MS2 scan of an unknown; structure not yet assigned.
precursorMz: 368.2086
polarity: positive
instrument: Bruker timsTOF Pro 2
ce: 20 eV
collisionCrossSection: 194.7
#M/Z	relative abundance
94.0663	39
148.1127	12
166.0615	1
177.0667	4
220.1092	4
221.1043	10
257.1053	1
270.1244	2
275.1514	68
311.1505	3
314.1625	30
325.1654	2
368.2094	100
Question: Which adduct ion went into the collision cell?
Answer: [M+H]+
Question: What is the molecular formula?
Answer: C20H25N5O2
Question: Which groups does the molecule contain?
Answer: amide; tertiary amine; pyridine; piperazine
Question: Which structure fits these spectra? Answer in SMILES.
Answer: CC1CN(Cc2cccnc2)CCN1C(=O)c1cnc(OCC2CC2)cn1
